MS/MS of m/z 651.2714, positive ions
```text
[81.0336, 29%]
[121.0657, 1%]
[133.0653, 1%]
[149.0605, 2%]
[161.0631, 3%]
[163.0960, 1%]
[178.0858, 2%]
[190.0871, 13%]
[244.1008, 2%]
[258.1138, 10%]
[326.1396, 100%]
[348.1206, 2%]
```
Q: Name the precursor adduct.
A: [2M+H]+
Q: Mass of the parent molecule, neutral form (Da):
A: 325.1314
Q: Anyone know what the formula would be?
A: C19H19NO4
Q: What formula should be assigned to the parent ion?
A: C38H39N2O8+
Q: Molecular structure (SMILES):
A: N(Cc1ccco1)(Cc1ccco1)C(=O)COc1ccc(C)cc1
Q: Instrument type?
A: Bruker timsTOF Pro 2
Q: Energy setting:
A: stepped 20/40/60 eV
Q: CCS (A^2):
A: 250.9
